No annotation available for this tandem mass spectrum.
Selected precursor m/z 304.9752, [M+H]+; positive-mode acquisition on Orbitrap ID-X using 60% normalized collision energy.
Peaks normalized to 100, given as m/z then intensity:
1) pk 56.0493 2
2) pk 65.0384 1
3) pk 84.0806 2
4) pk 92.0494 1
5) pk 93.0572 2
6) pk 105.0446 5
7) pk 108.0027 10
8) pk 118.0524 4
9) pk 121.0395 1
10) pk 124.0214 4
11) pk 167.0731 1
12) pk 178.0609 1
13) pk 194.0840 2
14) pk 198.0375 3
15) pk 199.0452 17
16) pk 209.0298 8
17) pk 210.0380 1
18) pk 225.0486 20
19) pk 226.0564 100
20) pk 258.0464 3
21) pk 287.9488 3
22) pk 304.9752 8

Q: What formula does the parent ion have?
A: C13H10BrN2S+
Q: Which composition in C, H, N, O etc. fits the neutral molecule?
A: C13H9BrN2S
Q: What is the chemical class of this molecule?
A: Organoheterocyclic compounds > Benzothiazoles
Q: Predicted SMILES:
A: Nc1ccc(-c2nc3ccc(Br)cc3s2)cc1
